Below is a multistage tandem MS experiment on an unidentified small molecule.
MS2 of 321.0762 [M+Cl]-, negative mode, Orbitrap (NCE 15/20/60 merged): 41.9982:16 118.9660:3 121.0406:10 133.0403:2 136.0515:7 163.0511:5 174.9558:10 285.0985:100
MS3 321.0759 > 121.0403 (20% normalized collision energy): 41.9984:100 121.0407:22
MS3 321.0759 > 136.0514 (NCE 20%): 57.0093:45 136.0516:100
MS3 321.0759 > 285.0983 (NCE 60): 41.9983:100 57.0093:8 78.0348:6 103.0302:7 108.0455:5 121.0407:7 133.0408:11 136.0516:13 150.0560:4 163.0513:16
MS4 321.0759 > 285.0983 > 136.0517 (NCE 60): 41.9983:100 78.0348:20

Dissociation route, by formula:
C14H14ClN4O3- -(C8H9ClN2O2)-> C6H5N2O-
C14H14ClN4O3- -(C8H8ClNO2)-> C6H6N3O-
C14H14ClN4O3- -(ClH)-> C14H13N4O3- -(C8H7NO2)-> C6H6N3O-
Question: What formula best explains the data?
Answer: C14H14N4O3
Question: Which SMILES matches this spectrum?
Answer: Cc1ncc(CO)c(C=NNC(=O)c2ccncc2)c1O
Question: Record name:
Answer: Pyridoxal isonicotinoyl hydrazone
